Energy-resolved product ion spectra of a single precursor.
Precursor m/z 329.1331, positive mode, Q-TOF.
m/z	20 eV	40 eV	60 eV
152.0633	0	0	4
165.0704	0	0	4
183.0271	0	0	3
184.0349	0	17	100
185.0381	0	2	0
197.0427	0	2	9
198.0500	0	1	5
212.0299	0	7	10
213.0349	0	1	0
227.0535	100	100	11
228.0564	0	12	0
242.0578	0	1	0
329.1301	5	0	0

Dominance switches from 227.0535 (C14H11OS+) to 184.0349 (C12H8S+) across the collision energy range.
Adduct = [M+H]+
Formula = C18H20N2O2S
Smiles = CC(=O)NCCNC(=O)c1ccc(C)cc1Sc1ccccc1
